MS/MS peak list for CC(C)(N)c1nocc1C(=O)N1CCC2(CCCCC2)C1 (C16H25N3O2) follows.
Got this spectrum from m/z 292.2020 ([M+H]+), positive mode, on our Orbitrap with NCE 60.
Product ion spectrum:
m/z 58.0649 ... 8 C3H8N+ | 68.0127 ... 70 C3H2NO+ | 81.0695 ... 18 C6H9+ | 96.0076 ... 100 C4H2NO2+ | 136.0390 ... 14 C7H6NO2+ | 138.1274 ... 10 C9H16N+ | 140.1430 ... 15 C9H18N+.
